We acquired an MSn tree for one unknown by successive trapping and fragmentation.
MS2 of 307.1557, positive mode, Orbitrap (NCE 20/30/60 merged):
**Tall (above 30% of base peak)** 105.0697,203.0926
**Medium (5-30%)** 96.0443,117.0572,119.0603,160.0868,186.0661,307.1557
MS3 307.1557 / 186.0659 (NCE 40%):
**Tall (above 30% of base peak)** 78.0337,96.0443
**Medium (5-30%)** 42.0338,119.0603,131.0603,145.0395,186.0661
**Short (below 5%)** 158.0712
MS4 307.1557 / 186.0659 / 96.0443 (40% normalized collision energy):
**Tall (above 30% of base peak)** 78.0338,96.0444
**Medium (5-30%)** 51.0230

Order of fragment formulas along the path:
C18H19N4O+, minus C8H11N gives C10H8N3O+
Selected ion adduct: [M+H]+
Which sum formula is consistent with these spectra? C18H18N4O
Annotated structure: Cc1c(C(=O)NC(C)c2ccccc2)cnn1-c1ccccn1
